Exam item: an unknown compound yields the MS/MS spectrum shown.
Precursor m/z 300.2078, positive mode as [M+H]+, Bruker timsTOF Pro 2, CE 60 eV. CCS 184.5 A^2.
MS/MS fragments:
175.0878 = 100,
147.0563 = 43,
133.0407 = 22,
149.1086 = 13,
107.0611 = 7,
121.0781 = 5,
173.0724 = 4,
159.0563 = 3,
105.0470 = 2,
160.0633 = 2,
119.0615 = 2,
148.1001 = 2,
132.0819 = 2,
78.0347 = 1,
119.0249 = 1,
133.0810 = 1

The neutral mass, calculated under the [M+H]+ assumption, is 300.2078 - 1.0073 = 299.2005 Da.
Against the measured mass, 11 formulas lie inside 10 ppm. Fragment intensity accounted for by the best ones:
C15H26FN3O2 -1.3 ppm, 15%
C18H25N3O +2.5 ppm, 95%
C8H23F2N9O +3.9 ppm, 61%
C13H25F4N3 +6.9 ppm, 50%
C11H22FN9 +7.7 ppm, 13%
Given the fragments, C18H25N3O is the most plausible formula (+2.5 ppm; RDBE 8).
Main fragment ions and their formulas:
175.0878 C10H11N2O+, loss of C8H15N
173.0724 C10H9N2O+, loss of C8H17N
159.0563 C9H7N2O+, loss of C9H19N
149.1086 C9H13N2+, loss of C9H13NO
147.0563 C8H7N2O+, loss of C10H19N
133.0407 C7H5N2O+, loss of C11H21N
121.0781 C7H9N2+, loss of C11H17NO
107.0611 C6H7N2+, loss of C12H19NO
Each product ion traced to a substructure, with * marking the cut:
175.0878 *C(=O)Nc1cnc2c(c1)CCCC2
173.0724 *C(=O)Nc1cnc2c(c1)CCCC2
149.1086 *Nc1cnc2c(c1)CCCC2
Identified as c1c(NC(=O)N2CC3CCCCC32C)cnc2c1CCCC2 (molecular formula C18H25N3O).
